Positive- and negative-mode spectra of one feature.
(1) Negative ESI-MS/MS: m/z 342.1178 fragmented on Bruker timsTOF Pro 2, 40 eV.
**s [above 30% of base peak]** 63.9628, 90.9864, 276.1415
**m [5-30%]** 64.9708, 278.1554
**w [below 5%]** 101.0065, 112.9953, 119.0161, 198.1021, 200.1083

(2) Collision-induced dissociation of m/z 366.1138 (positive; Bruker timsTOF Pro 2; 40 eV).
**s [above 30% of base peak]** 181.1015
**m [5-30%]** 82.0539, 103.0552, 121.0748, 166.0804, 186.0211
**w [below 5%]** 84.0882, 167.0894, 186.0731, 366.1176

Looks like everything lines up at 343.1251 from 342.1178 as [M-H]-, 343.1246 from 366.1138 as [M+Na]+ neutral.
FORMULA: C19H21NO3S
FRAGMENTS: from the [M-H]- precursor, 278.1554 C19H20NO-, 276.1415 C19H18NO-, 90.9864 C2H3O2S-, 64.9708 HO2S-, 63.9628 O2S-
SMILES: CC(NC(=O)C1CCS(=O)(=O)C1)(c1ccccc1)c1ccccc1
